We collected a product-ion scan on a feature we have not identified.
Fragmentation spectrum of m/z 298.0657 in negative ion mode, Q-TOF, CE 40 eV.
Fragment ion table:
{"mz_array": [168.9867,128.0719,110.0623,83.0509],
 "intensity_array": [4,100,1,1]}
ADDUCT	[M-H]-
FORMULA	C14H15ClFNO3
SMILES	Clc1cc(F)ccc1CC(=O)NC1CCCC1C(=O)O
